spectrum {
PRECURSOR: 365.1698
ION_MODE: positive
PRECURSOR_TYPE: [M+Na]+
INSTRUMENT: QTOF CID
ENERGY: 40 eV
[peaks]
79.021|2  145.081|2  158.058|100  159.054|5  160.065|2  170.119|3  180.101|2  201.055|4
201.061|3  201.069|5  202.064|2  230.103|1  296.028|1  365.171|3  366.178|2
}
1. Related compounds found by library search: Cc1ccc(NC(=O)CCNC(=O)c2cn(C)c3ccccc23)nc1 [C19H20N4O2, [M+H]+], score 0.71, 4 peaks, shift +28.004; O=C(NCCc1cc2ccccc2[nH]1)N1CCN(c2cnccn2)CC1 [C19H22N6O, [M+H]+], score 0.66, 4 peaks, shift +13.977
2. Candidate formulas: C19H25F3O2 (-0.2 ppm), C9H24ClFN10O (-0.4 ppm), C17H22N6O2 (+0.5 ppm), C16H27ClN4O2 (-4.9 ppm), C17H24F6 (+6.9 ppm); 42 CHNOPSFCl formulas within 10 ppm
3. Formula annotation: C17H22N6O2
4. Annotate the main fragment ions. 159.054 C7H8N2NaO+, 158.058 C8H9NNaO+
5. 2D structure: O=c1[nH]c(C)cc(C)c1CNC(=O)N1CCN(c2ncccn2)CC1
